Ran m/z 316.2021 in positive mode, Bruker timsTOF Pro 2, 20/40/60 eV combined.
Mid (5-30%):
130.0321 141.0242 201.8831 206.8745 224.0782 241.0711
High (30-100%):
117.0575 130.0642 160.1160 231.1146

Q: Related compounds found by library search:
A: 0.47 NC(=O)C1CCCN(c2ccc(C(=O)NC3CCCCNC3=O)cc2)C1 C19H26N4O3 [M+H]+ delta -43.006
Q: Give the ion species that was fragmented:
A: [M+H]+
Q: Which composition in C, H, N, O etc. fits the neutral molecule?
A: C18H25N3O2
Q: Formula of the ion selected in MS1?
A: C18H26N3O2+
Q: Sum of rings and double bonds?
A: 8
Q: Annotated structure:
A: c1(C2CCN(C(=O)C3CC(=O)N(CC(C)C)C3)C2)ccccn1
